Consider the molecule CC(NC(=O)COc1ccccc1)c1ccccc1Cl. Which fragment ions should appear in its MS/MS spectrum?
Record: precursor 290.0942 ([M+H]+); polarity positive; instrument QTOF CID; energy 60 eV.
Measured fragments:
**BIG PEAKS (> 30 %)** 77.0390; 103.0547
**MID-SIZE PEAKS (5–30 %)** 102.0467
**SMALL PEAKS (≤ 5 %)** 139.0315; 79.0547; 107.0495
Collision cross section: 167.0
